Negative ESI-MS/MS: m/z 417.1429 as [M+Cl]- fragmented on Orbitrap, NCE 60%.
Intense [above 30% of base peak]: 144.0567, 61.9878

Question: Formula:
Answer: C17H21F3N6O
Question: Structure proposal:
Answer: O=C(NCc1ccnc(-n2ccnc2)c1)NCC1CCN(CC(F)(F)F)C1
